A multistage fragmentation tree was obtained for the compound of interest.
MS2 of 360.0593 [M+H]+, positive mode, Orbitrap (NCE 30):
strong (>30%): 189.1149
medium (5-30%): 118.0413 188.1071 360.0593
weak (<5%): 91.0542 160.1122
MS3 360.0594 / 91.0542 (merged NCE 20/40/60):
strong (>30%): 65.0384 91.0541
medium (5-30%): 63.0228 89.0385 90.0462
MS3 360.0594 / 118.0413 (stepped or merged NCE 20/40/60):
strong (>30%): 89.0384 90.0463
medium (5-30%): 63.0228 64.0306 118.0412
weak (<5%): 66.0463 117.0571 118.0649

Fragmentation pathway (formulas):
C18H19BrNO2+, minus C11H12BrNO2 gives C7H7+
C18H19BrNO2+, minus C10H13BrNO gives C8H6O+
Question: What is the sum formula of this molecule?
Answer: C18H18BrNO2
Question: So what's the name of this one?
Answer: 1-{4-[(4-bromophenoxy)methyl]benzoyl}pyrrolidine
Question: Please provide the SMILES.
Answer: O=C(c1ccc(COc2ccc(Br)cc2)cc1)N1CCCC1
